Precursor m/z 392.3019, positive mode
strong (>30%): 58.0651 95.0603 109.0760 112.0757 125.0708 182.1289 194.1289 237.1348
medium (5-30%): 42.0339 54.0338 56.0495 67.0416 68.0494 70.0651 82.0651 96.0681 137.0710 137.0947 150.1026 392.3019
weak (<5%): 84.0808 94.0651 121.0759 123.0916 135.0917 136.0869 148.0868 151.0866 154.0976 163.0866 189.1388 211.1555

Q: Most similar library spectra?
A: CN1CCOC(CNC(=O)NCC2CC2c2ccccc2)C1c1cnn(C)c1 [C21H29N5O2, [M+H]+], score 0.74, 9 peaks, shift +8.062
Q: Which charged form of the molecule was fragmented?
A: [M+H]+
Q: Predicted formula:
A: C21H37N5O2
Q: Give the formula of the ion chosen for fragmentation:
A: C21H38N5O2+
Q: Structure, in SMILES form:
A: C1(CC)(CC)CCC(NC(=O)NCC2OCCN(C)C2c2cnn(C)c2)CC1
Q: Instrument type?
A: Orbitrap ID-X, MSn scans merged into one pseudo-MS2
Q: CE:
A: NCE 15/20/30/40/60 merged
